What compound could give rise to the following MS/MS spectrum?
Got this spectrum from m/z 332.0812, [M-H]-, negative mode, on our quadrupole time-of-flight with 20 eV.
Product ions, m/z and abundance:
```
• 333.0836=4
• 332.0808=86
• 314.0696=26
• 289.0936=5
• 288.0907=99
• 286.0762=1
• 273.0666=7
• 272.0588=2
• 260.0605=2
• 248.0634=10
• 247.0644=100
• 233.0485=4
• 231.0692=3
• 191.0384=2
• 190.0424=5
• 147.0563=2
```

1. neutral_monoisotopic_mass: 333.0880
2. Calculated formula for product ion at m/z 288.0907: C15H15ClN3O-
3. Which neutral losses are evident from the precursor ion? H2O (water) to 314.0696, CO2 (carbon dioxide) to 288.0907
4. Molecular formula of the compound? C16H16ClN3O3
5. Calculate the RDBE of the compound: 10
6. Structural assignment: Cc1nn(-c2ccc(Cl)cc2)cc1C(=O)N(CC(=O)O)C1CC1
